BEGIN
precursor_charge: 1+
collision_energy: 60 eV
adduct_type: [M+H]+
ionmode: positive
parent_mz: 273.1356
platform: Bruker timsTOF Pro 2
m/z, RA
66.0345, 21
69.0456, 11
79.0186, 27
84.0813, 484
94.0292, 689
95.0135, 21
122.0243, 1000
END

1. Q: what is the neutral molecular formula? C14H16N4O2
2. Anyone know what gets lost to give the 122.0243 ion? C8H13N3
3. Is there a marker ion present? 84.0813 = tetrahydropyridinium (piperidine type)
4. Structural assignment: O=C(c1ccc(O)nc1)N1CCCC(n2ccnc2)C1
